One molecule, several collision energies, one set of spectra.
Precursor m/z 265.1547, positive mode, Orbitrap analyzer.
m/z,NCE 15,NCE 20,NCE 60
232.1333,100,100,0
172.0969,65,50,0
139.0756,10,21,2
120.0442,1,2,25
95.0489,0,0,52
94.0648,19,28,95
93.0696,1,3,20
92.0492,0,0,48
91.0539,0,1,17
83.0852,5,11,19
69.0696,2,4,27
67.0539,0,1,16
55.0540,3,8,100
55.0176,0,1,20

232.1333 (C14H18NO2+) dominates at low energy and 55.0540 (C4H7+) at high energy.
{"adduct": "[M+H]+", "fragments": "232.1333 C14H18NO2+; 172.0969 C8H14NO3+; 139.0756 C8H11O2+; 120.0442 C7H6NO+; 95.0489 C6H7O+; 94.0648 C6H8N+; 93.0696 C7H9+; 92.0492 C6H6N+", "formula": "C14H20N2O3", "class": "Benzenoids > Benzene and substituted derivatives", "np_class": "Amino acids and Peptides > Small peptides", "smiles": "O=C(CCCCCCC(=O)Nc1ccccc1)NO", "name": "Vorinostat", "reported_from": "Humicola fuscoatra"}
